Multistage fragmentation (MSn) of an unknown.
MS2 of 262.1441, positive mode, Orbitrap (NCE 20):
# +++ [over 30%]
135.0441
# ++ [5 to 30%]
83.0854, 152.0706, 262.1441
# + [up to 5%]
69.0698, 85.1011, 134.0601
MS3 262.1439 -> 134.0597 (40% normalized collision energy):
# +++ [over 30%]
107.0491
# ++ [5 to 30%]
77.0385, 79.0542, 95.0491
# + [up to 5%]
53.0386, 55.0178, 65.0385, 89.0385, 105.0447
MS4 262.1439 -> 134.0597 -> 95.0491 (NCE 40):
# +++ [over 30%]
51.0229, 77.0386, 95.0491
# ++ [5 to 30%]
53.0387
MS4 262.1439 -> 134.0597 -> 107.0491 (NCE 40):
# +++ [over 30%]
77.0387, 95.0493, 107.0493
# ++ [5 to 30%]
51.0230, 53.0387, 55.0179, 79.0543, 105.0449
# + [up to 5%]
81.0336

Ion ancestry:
C15H20NO3+ -(C7H12O2)-> C8H8NO+ -(C2HN)-> C6H7O+
C15H20NO3+ -(C7H12O2)-> C8H8NO+ -(CHN)-> C7H7O+
{"adduct": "[M+H]+", "formula": "C15H19NO3", "smiles": "O=C(CCC1CCC1)NCc1ccc(C(=O)O)cc1"}
